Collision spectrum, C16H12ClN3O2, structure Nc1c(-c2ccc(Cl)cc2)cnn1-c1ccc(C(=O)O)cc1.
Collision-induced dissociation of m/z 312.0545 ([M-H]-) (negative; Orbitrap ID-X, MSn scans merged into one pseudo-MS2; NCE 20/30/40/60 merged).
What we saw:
117.045	3
139.030	14
150.011	3
175.006	100
192.032	5
241.053	5
268.063	72
312.053	7
